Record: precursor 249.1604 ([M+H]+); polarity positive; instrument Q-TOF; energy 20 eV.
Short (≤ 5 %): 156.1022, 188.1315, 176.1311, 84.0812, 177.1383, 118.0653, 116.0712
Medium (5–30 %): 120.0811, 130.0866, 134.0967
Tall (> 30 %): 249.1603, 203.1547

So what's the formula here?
C14H20N2O2
Please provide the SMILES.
N1(c2ccccc2)CCN(C(C)C(=O)O)CC1C
